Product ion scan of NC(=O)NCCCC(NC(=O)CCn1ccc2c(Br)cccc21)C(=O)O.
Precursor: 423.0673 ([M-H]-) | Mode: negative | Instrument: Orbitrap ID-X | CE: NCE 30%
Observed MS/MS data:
intense (> 30 %): 193.9595 [C8H5BrN-]; 185.0916 [C8H13N2O3-]. moderate (5–30 %): 228.0972 [C9H14N3O4-]; 174.0871 [C6H12N3O3-]; 141.1023 [C7H13N2O-]; 131.0815 [C5H11N2O2-]. faint (≤ 5 %): 380.0592 [C16H19BrN3O3-]; 211.0710 [C9H11N2O4-].
